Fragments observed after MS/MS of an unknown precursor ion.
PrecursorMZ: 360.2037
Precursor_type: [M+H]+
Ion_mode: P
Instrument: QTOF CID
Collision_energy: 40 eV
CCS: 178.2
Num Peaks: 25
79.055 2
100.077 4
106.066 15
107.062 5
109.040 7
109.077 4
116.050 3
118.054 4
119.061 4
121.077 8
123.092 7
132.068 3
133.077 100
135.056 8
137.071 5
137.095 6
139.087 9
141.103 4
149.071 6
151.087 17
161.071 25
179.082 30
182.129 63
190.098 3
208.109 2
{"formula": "C18H25N5O3", "smiles": "Cn1cc(C2(C)CN(C(=O)c3c[nH]nc3C3CCOCC3)CCO2)cn1"}
